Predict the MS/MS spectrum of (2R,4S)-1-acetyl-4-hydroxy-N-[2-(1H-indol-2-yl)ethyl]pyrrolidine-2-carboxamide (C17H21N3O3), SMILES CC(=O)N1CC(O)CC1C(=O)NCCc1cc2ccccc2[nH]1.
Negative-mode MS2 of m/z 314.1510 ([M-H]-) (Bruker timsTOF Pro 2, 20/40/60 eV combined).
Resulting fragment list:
[314.151, 0.60] C17H20N3O3-
[296.139, 0.04] C17H18N3O2-
[272.140, 1.00] C15H18N3O2-
[254.130, 0.05] C15H16N3O-
[185.072, 0.04] C11H9N2O-
[171.078, 0.14] C7H11N2O3-
[159.093, 0.14] C10H11N2-
[142.066, 0.14] C10H8N-
[130.067, 0.70] C9H8N-
[111.056, 0.03] C5H7N2O-
